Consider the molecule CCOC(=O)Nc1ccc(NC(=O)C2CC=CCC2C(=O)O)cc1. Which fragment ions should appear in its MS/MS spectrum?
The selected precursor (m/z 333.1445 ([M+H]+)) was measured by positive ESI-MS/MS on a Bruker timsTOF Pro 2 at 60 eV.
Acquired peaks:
  (77.039 8) (C6H5+)
  (79.054 10) (C6H7+)
  (80.050 20) (C5H6N+)
  (81.070 5) (C6H9+)
  (92.050 3) (C6H6N+)
  (93.058 2) (C6H7N+)
  (107.061 100) (C6H7N2+)
  (109.076 2) (C6H9N2+)
  (133.040 7) (C7H5N2O+)
  (135.055 6) (C7H7N2O+)
  (135.092 12) (C8H11N2+)
  (147.056 3) (C8H7N2O+)
  (151.051 6) (C7H7N2O2+)
  (159.056 3) (C9H7N2O+)
  (179.082 3) (C9H11N2O2+)
  (187.051 2) (C10H7N2O2+)
CCS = 185.4
